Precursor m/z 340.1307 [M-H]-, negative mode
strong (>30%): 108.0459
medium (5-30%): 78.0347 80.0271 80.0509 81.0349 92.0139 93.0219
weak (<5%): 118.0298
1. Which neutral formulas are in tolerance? C18H19N3O4 (+1.2 ppm), C12H25Cl2N5O2 (-1.6 ppm), C21H21ClFN (+9.7 ppm); 55 CHNOPSFCl formulas within 10 ppm
2. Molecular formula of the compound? C18H19N3O4
3. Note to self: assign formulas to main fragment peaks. 108.0459 C6H6NO-, 93.0219 C5H3NO-, 92.0139 C5H2NO-, 81.0349 C5H5O-, 78.0347 C5H4N-
4. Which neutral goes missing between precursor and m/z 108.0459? C12H12N2O3
5. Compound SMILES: Cn1c(C(=O)Nc2ccc(C(=O)N3CCOCC3)cc2)cccc1=O
6. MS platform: Bruker timsTOF Pro 2
7. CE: 60 eV
8. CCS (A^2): 190.4
